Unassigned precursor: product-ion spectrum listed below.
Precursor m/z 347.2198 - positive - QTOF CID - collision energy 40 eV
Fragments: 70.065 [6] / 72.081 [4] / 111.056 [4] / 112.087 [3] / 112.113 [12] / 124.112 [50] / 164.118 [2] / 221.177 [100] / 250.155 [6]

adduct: [M+H]+
formula: C17H26N6O2
smiles: Cc1nc(C)n(CC2CCCN(C(C)C(=O)Nc3cc(C)on3)C2)n1
name: 2-{3-[(3,5-dimethyl-1H-1,2,4-triazol-1-yl)methyl]piperidin-1-yl}-N-(5-methyl-1,2-oxazol-3-yl)propanamide
